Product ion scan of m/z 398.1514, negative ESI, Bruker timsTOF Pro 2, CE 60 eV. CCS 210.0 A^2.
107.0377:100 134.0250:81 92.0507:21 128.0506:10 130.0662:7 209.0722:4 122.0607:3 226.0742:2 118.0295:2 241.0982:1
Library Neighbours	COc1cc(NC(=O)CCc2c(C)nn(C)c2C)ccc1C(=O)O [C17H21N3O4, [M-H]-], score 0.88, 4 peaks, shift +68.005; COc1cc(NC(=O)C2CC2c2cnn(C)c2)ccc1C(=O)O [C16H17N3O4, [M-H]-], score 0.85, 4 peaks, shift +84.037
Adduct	[M-H]-
Neutral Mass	399.1583
Formula	C24H21N3O3
Fragments	209.0722 C13H9N2O-, 134.0250 C7H4NO2-, 130.0662 C9H8N-, 128.0506 C9H6N-, 107.0377 C6H5NO-, 92.0507 C6H6N-
Rdbe	16
Smiles	COc1ccccc1NC(=O)c1ccc(NC(=O)Cc2c[nH]c3ccccc23)cc1
Name	4-[2-(1H-indol-3-yl)acetamido]-N-(2-methoxyphenyl)benzamide
